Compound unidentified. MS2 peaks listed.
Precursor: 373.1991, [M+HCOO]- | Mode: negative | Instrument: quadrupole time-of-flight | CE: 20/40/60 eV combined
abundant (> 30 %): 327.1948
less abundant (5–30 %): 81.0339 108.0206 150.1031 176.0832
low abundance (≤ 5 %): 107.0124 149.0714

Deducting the [M+HCOO]- adduct from the precursor gives 373.1991 - 44.9982 = 328.2009 Da.
Taking C17H24N6O from the 26 candidates at 10 ppm (-0.8 ppm error, RDBE 9).
Can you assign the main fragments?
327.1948 C17H23N6O-, loss of formic acid from the adduct (CH2O2)
176.0832 C9H10N3O-, loss of C9H15N3O2
150.1031 C8H12N3-, loss of C10H13N3O3
108.0206 C4H2N3O-, loss of C14H23N3O2
Confirmed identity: 1-(1-cyclopentyl-1H-pyrazol-4-yl)-3-[1-(1-cyclopropylethyl)-1H-pyrazol-4-yl]urea, C17H24N6O, c1nn(C(C)C2CC2)cc1NC(=O)Nc1cnn(C2CCCC2)c1
